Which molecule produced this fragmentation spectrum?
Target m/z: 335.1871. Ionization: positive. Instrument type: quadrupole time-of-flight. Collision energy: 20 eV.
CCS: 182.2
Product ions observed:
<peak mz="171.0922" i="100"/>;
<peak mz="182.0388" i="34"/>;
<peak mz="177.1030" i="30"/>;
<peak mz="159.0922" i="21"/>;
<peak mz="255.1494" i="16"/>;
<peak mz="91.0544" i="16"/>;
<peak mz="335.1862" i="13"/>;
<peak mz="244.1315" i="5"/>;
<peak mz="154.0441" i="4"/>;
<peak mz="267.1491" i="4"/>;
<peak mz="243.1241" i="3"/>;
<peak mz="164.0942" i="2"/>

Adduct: [M+H]+
Formula: C20H22N4O
Smiles: CC(=O)Nc1cc(NCc2cnn(Cc3ccccc3)c2)ccc1C
